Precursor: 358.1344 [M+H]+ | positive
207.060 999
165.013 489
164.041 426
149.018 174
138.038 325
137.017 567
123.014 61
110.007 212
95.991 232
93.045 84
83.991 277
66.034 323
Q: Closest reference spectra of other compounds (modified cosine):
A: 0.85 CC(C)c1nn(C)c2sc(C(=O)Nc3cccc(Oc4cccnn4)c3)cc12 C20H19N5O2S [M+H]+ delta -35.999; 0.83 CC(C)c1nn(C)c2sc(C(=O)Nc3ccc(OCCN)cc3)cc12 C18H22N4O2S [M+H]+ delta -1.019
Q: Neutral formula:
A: C17H19N5O2S
Q: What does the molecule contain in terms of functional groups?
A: amide; pyridine; thiophene; pyrazole
Q: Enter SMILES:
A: CC(=O)Nc1ncccc1NC(=O)c1cc2c(C(C)C)nn(C)c2s1
Q: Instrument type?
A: Bruker timsTOF Pro 2
Q: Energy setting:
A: 60 eV
Q: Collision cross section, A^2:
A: 193.3
